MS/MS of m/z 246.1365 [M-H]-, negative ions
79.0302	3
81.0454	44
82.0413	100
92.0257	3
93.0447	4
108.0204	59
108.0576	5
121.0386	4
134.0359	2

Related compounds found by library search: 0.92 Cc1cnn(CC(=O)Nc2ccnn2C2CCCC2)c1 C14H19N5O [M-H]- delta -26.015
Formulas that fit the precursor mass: C12H17N5O (+1.9 ppm), C9H18FN5O2 (-2.7 ppm), C10H22N3O2P (-4.8 ppm), C11H22ClN3O (-5.5 ppm), C11H21NO5 (+7.3 ppm); 7 CHNOPSFCl formulas within 10 ppm
Which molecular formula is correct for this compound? C12H17N5O
Best-matching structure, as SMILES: Cc1cnn(CC(=O)Nc2ccnn2C(C)C)c1
Instrument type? Bruker timsTOF Pro 2
CE: 60 eV
Collision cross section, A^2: 161.7
